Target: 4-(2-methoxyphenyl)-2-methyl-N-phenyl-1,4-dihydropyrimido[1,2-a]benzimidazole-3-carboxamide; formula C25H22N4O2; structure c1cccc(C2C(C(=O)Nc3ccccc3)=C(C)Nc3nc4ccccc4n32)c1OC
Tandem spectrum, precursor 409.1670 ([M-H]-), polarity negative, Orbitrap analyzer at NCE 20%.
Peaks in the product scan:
major (30-100%): 290.1289, 301.1085, 317.1159, 409.1662
moderate (5-30%): 182.0717, 211.0741, 316.1081
